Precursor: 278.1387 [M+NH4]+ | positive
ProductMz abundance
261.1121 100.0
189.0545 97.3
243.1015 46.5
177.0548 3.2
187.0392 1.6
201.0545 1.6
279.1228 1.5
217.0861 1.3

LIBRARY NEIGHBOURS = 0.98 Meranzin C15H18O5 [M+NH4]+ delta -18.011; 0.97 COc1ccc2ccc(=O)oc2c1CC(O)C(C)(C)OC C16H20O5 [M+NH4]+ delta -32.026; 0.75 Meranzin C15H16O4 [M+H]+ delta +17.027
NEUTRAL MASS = 260.1049
CANDIDATE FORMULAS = C15H16O4 (+0.1 ppm), C6H18FN4O4P (-0.4 ppm), C10H19F3O2S (-3.5 ppm), C12H17FO5 (-4.3 ppm); 10 CHNOPSFCl formulas within 5 ppm
FORMULA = C15H16O4
CLASS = Coumarins and derivatives
NP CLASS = Shikimates and Phenylpropanoids / Coumarins
SMILES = COc1ccc2ccc(=O)oc2c1CC(=O)C(C)C
NAME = Isomeranzin
MAIN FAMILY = Rutaceae
INSTRUMENT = Orbitrap ID-X
COLLISION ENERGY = NCE 20%
